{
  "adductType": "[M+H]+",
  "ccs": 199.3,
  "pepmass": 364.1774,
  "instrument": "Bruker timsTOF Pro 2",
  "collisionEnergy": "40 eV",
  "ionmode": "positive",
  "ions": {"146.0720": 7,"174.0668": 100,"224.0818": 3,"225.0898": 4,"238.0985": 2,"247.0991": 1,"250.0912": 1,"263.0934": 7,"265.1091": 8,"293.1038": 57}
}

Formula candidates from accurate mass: C20H21N5O2 (+1.6 ppm), C16H27ClFN3O3 (-6.5 ppm), C17H22F5N3 (-9.0 ppm), C12H28F2N3O5P (-9.2 ppm); 56 CHNOPSFCl formulas within 10 ppm. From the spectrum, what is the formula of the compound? C20H21N5O2. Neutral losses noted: C4H9N (pyrrolidine) to 293.1038. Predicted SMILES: Cc1nn(C)c2ncc(C(=O)Nc3cccc(C(=O)N4CCCC4)c3)cc12.
